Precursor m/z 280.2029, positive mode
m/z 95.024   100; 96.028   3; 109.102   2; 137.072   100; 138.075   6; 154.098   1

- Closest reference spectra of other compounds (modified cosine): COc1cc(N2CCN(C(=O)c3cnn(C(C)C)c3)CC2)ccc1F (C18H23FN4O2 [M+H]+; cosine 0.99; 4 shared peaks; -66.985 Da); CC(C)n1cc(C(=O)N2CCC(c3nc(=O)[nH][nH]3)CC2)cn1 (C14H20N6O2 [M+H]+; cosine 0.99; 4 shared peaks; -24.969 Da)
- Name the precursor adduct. [M+H]+
- Possible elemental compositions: C13H30NO3P (-2.5 ppm), C15H25N3O2 (+3.4 ppm), C10H26ClN7 (+6.5 ppm), C12H29N3O2S (-8.7 ppm), C8H22FN9O (+8.9 ppm); 9 CHNOPSFCl formulas within 10 ppm
- What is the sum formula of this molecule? C15H25N3O2
- Formula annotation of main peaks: 137.072 C7H9N2O+; 95.024 C4H3N2O+
- Any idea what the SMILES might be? CCCn1cc(C(=O)NCC2CCOC2C(C)C)cn1
- Putative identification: N-{[(2R,3R)-2-(propan-2-yl)oxolan-3-yl]methyl}-1-propyl-1H-pyrazole-4-carboxamide
- Instrument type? Bruker timsTOF Pro 2
- Energy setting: 40 eV
- Collision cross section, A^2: 171.0
